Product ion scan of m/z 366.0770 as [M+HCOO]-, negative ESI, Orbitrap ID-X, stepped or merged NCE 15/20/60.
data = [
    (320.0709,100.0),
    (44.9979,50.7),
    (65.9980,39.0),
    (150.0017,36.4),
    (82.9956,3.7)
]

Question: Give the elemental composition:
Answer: C14H15N3O4S
Question: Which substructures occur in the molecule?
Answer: amide; alcohol; piperidine; thiophene
Question: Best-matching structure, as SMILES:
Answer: NC(=O)C1(O)CCN(C(=O)c2cc(-c3cccs3)on2)CC1
